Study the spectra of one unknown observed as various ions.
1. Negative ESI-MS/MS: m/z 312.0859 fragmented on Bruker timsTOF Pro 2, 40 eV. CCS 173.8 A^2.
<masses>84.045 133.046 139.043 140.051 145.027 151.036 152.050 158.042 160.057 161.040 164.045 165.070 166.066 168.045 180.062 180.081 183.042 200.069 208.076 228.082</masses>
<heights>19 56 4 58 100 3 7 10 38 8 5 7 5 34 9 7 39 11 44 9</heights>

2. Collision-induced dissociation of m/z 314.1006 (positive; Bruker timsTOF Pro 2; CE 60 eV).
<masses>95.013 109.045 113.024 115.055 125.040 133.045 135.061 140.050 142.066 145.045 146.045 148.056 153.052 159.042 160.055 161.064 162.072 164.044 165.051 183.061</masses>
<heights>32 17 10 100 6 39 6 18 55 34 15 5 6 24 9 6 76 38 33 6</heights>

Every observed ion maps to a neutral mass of 313.0932 from 312.0859 as [M-H]-, 313.0933 from 314.1006 as [M+H]+.
FORMULA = C15H14F3NO3
FRAGMENTS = from the [M+H]+ precursor, 165.051 C10H7F2+, 159.042 C8H6F3+, 133.045 C9H6F+, 109.045 C7H6F+, 95.013 C5H3O2+
SMILES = O=C(O)C1(C(=O)NC2CC2c2ccccc2C(F)(F)F)CC1
